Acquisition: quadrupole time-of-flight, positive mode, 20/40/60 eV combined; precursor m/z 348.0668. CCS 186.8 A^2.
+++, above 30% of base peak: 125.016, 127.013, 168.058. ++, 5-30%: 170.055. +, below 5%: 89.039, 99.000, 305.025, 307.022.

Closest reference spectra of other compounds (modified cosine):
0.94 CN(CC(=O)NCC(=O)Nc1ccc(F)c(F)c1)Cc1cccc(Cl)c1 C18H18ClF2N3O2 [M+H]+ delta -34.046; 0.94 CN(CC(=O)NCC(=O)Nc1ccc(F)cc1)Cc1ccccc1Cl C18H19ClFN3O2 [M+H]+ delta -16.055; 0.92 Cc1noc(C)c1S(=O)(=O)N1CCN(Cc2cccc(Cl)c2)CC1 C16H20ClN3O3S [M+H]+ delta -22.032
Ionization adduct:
[M+H]+
Candidate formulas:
C17H15Cl2N3O (+0.9 ppm), C11H20F2NO3PS2 (+1.4 ppm), C21H11F2NS (+4.3 ppm); 103 CHNOPSFCl formulas within 10 ppm
Formula:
C17H15Cl2N3O
What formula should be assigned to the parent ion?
C17H16Cl2N3O+
Telltale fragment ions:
125.016 = chlorobenzyl
Inferred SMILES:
CN(Cc1ccc(Cl)cc1)Cc1nnc(-c2ccc(Cl)cc2)o1
